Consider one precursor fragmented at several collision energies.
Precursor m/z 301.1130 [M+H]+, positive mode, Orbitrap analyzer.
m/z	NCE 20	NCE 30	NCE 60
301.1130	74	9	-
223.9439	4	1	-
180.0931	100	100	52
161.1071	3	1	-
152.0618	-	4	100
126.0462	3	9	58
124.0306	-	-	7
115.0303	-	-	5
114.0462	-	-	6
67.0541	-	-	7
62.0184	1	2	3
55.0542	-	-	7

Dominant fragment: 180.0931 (C9H11FN3+) at low energy, 152.0618 (C7H7FN3+) at high energy.
What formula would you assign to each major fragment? 180.0931 C9H11FN3+; 152.0618 C7H7FN3+; 126.0462 C5H5FN3+
Composition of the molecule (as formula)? C12H17FN4O2S
Top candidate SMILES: C1C(NS(=O)(=O)C2CC2)CCCN1c1ncc(F)cn1
Library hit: N-[1-(5-fluoropyrimidin-2-yl)piperidin-3-yl]cyclopropanesulfonamide
